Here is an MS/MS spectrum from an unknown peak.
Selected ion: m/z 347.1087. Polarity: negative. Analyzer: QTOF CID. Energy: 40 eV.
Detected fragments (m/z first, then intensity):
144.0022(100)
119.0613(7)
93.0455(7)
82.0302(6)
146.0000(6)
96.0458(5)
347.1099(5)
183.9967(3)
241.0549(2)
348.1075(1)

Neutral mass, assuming [M-H]-: 347.1087 + 1.0073 = 348.1160 Da.
Formula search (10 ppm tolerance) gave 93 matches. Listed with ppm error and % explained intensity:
C12H15F3N6O3 +0.6 ppm, 99%
C10H17F5N6S +1.2 ppm, 99%
C17H18ClFN4O +1.9 ppm, 99%
Fragment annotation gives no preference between C17H18ClFN4O and C12H15F3N6O3; C17H18ClFN4O is the formula (+1.9 ppm, RDBE 10).
Given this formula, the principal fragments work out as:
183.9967 C8H4ClFNO-, loss of C9H13N3
144.0022 C6H4ClFN-, loss of C11H13N3O
119.0613 C7H7N2-, loss of C10H10ClFN2O
96.0458 C5H6NO-, loss of C12H11ClFN3
93.0455 C5H5N2-, loss of C12H12ClFN2O
82.0302 C4H4NO-, loss of C13H13ClFN3
Fragmentation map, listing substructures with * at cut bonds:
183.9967 *CC(=O)Nc1ccc(F)c(Cl)c1
144.0022 *Nc1ccc(F)c(Cl)c1
93.0455 *N(*)c1ccccn1
Verdict: c1cc(F)c(Cl)cc1NC(=O)CN1CCN(c2ccccn2)CC1 (formula C17H18ClFN4O).
